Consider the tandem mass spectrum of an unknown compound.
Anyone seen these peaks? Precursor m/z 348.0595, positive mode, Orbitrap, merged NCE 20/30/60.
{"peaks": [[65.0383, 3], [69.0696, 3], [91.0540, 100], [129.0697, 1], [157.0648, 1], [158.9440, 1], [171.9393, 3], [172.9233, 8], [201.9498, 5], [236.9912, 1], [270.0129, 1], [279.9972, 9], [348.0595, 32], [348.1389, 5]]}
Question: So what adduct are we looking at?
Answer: [M+H]+
Question: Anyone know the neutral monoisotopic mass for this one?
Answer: 347.0521
Question: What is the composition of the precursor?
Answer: C17H19BrNO2+
Question: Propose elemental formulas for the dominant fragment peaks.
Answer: 279.9972 C12H11BrNO2+; 201.9498 C6H5BrNO2+; 172.9233 C5H2BrO2+; 91.0540 C7H7+
Question: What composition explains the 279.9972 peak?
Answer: C12H11BrNO2+
Question: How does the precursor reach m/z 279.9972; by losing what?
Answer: C5H8
Question: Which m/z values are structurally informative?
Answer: 91.0540 = benzyl/tropylium
Question: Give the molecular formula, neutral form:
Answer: C17H18BrNO2
Question: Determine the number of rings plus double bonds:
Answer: 9
Question: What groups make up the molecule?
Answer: amide, benzene ring, furan, aryl bromide
Question: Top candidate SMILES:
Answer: O=C(c1ccc(Br)o1)N(Cc1ccccc1)CC1CCC1
